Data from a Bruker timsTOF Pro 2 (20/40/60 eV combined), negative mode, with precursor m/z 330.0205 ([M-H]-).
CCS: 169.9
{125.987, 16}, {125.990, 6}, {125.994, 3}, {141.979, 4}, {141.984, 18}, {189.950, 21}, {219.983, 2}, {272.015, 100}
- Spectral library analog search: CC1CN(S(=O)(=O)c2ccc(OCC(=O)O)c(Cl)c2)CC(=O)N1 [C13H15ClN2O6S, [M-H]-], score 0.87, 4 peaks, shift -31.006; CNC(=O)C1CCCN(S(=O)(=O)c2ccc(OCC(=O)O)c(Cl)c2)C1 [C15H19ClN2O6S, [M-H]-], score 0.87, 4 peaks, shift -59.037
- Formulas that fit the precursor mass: C13H14ClNO5S (-1.0 ppm), C8H9ClF3N5O4 (-5.3 ppm), C9H16Cl2N3O4P (+6.7 ppm), C10H13F3NO4PS (+6.9 ppm), C9H5ClF3N9 (-9.3 ppm); 91 CHNOPSFCl formulas within 10 ppm
- Assigned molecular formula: C13H14ClNO5S
- Give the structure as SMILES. CC#CCN(C)S(=O)(=O)c1ccc(OCC(=O)O)c(Cl)c1
